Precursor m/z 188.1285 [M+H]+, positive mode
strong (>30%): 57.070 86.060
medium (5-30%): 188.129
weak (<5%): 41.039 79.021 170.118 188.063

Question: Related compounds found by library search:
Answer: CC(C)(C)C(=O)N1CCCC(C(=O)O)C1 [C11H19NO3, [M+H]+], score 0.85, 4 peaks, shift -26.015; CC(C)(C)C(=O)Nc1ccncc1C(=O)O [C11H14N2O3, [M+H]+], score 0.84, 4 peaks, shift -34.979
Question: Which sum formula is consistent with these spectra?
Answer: C9H17NO3
Question: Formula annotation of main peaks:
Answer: 86.060 C4H8NO+, 57.070 C4H9+
Question: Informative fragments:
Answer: 57.070 = butyl cation
Question: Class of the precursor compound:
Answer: Carboxylic acids and derivatives / Amino acids, peptides, and analogues
Question: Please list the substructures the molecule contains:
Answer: carboxylic acid, amide
Question: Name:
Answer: Pivagabine
Question: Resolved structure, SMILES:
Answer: O=C(NCCCC(=O)O)C(C)(C)C
Question: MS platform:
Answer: Orbitrap ID-X
Question: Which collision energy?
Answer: NCE 20
